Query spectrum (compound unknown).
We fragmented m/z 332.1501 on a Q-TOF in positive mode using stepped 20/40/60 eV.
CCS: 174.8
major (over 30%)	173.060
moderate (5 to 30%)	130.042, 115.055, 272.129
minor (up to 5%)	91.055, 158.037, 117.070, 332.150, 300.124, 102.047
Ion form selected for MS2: [M+H]+
Neutral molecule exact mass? 331.1420
The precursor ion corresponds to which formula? C18H22NO5+
Give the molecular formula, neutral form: C18H21NO5
How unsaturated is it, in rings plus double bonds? 9
Report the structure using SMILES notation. CCc1ccc2occ(C(=O)NC3(C(=O)OC)CCOCC3)c2c1
